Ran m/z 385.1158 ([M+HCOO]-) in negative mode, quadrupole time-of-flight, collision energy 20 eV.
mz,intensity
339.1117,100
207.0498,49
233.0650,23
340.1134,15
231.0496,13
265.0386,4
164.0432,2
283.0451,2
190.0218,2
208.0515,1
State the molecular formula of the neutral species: C12H19F3N4O2S
Structure, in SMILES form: c1nn(CC(F)(F)F)cc1NC(=O)NCCS(=O)C(C)(C)C
